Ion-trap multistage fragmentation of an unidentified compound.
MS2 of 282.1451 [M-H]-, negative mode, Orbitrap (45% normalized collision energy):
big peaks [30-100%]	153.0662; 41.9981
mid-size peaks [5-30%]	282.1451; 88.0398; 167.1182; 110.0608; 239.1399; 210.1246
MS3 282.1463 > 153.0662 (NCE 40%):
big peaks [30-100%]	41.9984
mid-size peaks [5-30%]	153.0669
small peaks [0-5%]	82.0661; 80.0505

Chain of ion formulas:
C13H20N3O4- -(C6H11NO2)-> C7H9N2O2-
FORMULA	C13H21N3O4
SMILES	COCC(=O)NCCCN1C(=O)NC2(CCCC2)C1=O
